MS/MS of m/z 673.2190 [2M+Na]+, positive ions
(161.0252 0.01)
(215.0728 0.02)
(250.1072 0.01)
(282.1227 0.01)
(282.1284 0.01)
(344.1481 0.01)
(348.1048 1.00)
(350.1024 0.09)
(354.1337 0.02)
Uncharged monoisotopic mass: 325.1148. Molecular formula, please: C16H20FNO3S. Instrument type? Bruker timsTOF Pro 2. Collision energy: 60 eV. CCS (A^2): 244.5.
